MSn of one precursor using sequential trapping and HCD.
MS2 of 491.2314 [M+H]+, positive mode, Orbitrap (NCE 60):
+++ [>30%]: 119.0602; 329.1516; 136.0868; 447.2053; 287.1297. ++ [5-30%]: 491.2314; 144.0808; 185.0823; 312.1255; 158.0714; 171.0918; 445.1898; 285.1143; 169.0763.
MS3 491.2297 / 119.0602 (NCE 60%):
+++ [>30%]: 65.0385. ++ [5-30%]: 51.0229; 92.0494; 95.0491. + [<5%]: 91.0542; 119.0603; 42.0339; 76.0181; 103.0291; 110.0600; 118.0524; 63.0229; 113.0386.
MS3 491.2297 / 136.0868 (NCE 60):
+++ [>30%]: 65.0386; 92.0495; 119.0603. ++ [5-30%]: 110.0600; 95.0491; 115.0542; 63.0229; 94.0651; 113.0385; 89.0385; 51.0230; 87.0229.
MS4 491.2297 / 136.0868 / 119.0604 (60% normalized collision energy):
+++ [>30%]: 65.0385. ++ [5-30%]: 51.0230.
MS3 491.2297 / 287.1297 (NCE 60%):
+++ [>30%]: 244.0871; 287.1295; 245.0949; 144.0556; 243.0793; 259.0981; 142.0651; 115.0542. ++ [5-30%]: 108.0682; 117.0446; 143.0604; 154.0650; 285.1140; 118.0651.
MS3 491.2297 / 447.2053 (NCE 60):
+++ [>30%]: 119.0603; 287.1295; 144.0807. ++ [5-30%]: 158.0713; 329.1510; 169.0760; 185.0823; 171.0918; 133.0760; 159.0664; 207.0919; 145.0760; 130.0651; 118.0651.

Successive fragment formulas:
C28H27N8O+, minus C10H12N4O gives C18H15N4+
C28H27N8O+, minus C2H4O gives C26H23N8+
{"formula": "C28H26N8O", "smiles": "Cc1ccc(-c2ncn(-c3ccc(Nc4nccc(-c5cccc(N6CCOCC6)c5)n4)cc3)n2)cn1"}
